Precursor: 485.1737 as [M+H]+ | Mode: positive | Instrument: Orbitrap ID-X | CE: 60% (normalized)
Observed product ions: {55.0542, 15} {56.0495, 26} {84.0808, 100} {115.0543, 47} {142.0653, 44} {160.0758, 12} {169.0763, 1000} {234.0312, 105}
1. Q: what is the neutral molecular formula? C24H23F3N6S
2. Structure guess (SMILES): Cc1c(CN2CCC(Nc3ncnc4sc(CC(F)(F)F)cc34)CC2)ccc2[nH]c(C#N)cc12
